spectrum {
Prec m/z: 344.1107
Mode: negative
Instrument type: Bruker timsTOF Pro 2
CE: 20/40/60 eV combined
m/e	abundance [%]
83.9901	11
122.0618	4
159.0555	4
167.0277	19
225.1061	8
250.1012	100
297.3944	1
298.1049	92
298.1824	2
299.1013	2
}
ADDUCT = [M+HCOO]-
NEUTRAL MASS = 299.1126
NEUTRAL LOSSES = CH2O2 (formic acid from the adduct) to 298.1049
FORMULA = C13H21N3OS2
RDBE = 5
GROUPS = urea, thioether, thiazole
SMILES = CCC(NC(=O)NCC1(SC)CCC1)c1nccs1
